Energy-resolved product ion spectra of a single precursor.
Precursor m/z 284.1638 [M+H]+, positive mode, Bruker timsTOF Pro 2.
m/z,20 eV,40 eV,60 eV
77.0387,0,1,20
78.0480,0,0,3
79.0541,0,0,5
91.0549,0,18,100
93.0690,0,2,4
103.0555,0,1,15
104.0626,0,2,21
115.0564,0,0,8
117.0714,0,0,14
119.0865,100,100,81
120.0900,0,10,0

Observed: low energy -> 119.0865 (C9H11+) base peak; high energy -> 91.0549 (C7H7+) base peak.
Q: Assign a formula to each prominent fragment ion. 119.0865 C9H11+, 117.0714 C9H9+, 104.0626 C8H8+, 103.0555 C8H7+, 91.0549 C7H7+, 77.0387 C6H5+. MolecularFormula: C18H21NO2. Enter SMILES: Cc1ccc(CNC(Cc2ccccc2)C(=O)O)c(C)c1. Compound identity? 2-{[(2,4-dimethylphenyl)methyl]amino}-3-phenylpropanoic acid.
